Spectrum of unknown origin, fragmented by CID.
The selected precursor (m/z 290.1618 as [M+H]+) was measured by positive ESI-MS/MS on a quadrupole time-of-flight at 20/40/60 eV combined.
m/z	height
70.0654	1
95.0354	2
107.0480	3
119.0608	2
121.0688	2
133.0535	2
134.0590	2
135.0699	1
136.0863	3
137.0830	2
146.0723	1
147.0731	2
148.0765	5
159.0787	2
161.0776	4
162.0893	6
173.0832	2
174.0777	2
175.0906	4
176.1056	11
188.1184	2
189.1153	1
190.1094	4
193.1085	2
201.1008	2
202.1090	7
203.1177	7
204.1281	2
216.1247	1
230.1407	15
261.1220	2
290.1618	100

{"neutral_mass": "289.1539", "precursor_ion": "C14H20N5O2+", "fragments": "230.1407 C12H16N5+, 202.1090 C10H12N5+, 190.1094 C9H12N5+", "neutral_losses": "C4H8O2 (C4H8O2) to 202.1090", "formula": "C14H19N5O2", "rdbe": "8", "groups": "ester; methoxy; aniline nitrogen; pyrrolidine; pyrimidine", "smiles": "CCCc1cc(N2CCCC2C(=O)OC)n2ncnc2n1"}
